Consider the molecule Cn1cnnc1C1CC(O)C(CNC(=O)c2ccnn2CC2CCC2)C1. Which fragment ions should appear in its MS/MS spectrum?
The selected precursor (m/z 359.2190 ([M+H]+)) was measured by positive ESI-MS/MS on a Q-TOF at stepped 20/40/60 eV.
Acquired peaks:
mz 77.0392 intensity 44 ion C6H5+
mz 79.0548 intensity 53 ion C6H7+
mz 84.0562 intensity 87 ion C3H6N3+
mz 95.0245 intensity 246 ion C4H3N2O+
mz 97.0403 intensity 42 ion C4H5N2O+
mz 146.0716 intensity 68 ion C8H8N3+
mz 147.0794 intensity 121
mz 150.1027 intensity 50 ion C8H12N3+
mz 162.1029 intensity 932 ion C9H12N3+
mz 163.0980 intensity 119 ion C8H11N4+
mz 179.1295 intensity 310 ion C9H15N4+
mz 180.1220 intensity 62
mz 273.1460 intensity 242 ion C13H17N6O+
mz 291.1565 intensity 164 ion C13H19N6O2+
mz 341.2086 intensity 185 ion C18H25N6O+
mz 359.2192 intensity 1000 ion C18H27N6O2+
